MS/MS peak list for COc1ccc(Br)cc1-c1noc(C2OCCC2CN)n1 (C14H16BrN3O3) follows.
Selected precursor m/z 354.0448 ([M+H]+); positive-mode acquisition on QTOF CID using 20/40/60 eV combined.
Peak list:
354.0447 : 40 [C14H17BrN3O3+]
238.9822 : 32 [C9H8BrN2O+]
226.9825 : 29 [C8H8BrN2O+]
211.9581 : 10 [C7H5BrN2O+]
197.9550 : 17
172.9421 : 4
128.0709 : 100
121.0528 : 5
120.0438 : 5
119.0367 : 4
100.0762 : 29 [C5H10NO+]
71.0492 : 40 [C4H7O+]
